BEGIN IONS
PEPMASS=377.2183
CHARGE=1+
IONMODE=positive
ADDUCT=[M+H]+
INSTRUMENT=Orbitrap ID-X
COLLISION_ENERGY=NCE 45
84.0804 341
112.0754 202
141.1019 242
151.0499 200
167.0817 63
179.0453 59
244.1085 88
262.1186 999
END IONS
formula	C19H28N4O4
groups	amide; phenol; tertiary amine; pyridine; morpholine; pyrrolidine
smiles	CC1CN(CC2CCCN2C(=O)CNC(=O)c2ncccc2O)CC(C)O1
